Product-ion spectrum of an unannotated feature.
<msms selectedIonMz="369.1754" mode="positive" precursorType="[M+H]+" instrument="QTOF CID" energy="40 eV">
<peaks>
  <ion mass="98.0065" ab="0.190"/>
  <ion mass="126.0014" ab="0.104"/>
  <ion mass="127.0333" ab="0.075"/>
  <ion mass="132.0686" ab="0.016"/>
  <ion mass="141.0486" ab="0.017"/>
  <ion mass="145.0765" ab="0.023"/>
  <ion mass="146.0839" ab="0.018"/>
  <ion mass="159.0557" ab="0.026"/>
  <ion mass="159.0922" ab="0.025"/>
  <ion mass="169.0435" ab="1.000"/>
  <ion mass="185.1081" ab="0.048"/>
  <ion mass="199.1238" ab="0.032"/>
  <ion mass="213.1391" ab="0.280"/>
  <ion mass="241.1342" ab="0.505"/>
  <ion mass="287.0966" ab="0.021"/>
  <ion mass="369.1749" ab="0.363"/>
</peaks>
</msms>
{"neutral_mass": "368.1671", "precursor_ion": "C20H25N4OS+", "fragments": "241.1342 C15H17N2O+, 213.1391 C14H17N2+, 169.0435 C7H9N2OS+", "formula": "C20H24N4OS", "rdbe": "11", "groups": "amide, benzene ring, imidazole, thiazole", "smiles": "n1cscc1CN(C)C(=O)Cn1c(C2CCCCC2)nc2ccccc21", "name": "2-(2-cyclohexyl-1H-1,3-benzodiazol-1-yl)-N-methyl-N-[(1,3-thiazol-4-yl)methyl]acetamide"}
